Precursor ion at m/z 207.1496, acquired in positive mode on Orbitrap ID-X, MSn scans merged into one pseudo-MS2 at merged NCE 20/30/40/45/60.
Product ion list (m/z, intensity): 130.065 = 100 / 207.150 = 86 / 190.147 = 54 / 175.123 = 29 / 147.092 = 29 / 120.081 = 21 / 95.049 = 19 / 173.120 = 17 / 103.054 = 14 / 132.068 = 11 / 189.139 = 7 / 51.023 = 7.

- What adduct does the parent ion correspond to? [M+H]+
- Which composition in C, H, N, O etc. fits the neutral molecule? C12H18N2O
- Structural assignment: CCCCc1ccc(N=CNO)c(C)c1
